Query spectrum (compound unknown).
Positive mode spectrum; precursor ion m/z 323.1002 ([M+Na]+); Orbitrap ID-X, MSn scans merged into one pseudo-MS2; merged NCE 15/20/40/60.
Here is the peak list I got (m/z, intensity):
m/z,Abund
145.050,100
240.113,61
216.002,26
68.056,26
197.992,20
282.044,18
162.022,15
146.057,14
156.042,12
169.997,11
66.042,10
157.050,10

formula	C16H16N2O4
groups	methoxy; benzene ring
smiles	COc1ccc(C=NOC(=O)Nc2ccccc2OC)cc1
